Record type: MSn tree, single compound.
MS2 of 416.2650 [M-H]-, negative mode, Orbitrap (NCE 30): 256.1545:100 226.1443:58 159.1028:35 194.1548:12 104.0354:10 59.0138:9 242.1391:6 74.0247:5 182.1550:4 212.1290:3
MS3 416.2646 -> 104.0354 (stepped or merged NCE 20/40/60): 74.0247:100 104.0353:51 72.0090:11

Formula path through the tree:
C21H38NO7- -(C18H32O4)-> C3H6NO3-
1. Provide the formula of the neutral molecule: C21H39NO7
2. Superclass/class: Amino acids, peptides, and analogues
3. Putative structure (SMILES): CC(C)CCCCC(CC(=O)NC(CO)C(=O)O)OC(=O)CC(O)CCC(C)C
4. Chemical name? 3-hydroxy-2-[[3-(3-hydroxy-6-methylheptanoyl)oxy-8-methylnonanoyl]amino]propanoic acid
